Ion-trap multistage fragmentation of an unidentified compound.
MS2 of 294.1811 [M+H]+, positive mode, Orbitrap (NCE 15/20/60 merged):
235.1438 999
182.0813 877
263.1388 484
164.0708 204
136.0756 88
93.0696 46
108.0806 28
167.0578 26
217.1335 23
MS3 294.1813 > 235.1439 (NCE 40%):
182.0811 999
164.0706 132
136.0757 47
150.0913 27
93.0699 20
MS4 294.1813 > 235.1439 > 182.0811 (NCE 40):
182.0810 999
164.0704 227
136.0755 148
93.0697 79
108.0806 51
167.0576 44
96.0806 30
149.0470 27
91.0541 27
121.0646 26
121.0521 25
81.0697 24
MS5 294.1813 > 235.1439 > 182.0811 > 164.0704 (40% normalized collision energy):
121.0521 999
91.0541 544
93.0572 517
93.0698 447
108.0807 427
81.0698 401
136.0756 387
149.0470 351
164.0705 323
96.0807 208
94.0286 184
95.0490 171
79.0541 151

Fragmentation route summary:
C15H24N3O3+ -(C2H5NO)-> C13H19N2O2+
Formula	C15H23N3O3
Smiles	CNC(=O)C(NC(=O)c1ccc(C(C)C)[nH]c1=O)C(C)C
